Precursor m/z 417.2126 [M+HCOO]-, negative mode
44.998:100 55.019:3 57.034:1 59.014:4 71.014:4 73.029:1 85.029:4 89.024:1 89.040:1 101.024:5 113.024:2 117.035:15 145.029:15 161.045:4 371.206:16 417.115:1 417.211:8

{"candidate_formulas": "C19H32O7 (-1.1 ppm), C17H32ClF3N2O (-3.0 ppm), C18H35F3S2 (+3.1 ppm); 28 CHNOPSFCl formulas within 5 ppm", "formula": "C19H32O7", "np_class": "Terpenoids; Apocarotenoids; Apocarotenoids(ε-)", "groups": "ketone, alcohol, glycoside", "smiles": "CC1=CC(=O)CC(C)(C)C1CCC(C)OC1OC(CO)C(O)C(O)C1O", "name": "3,5,5-Trimethyl-4-[3-(beta-D-glucopyranosyloxy)butyl]-2-cyclohexene-1-one", "reported_from": "Epimedium sagittatum, Epimedium grandiflorum", "instrument": "Orbitrap ID-X, MSn scans merged into one pseudo-MS2", "collision_energy": "merged NCE 20/30/40/60"}
